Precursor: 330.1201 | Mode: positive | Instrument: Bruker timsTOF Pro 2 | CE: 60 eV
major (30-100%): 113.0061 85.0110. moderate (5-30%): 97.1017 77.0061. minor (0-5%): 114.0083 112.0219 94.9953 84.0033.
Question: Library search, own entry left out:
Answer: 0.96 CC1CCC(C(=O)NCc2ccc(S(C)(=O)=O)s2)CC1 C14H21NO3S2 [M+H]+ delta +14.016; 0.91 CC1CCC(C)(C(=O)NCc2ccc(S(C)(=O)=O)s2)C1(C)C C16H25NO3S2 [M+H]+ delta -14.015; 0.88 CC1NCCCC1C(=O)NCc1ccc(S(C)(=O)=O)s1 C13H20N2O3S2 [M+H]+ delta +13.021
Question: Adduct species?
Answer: [M+H]+
Question: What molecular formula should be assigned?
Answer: C15H23NO3S2
Question: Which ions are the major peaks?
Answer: 97.1017 C7H13+; 94.9953 C5H3S+; 85.0110 C4H5S+; 84.0033 C4H4S+; 77.0061 C2H5OS+
Question: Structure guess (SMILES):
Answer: CCS(=O)(=O)c1ccc(CNC(=O)CC2CCCCC2)s1
Question: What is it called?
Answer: 2-cyclohexyl-N-{[5-(ethanesulfonyl)thiophen-2-yl]methyl}acetamide
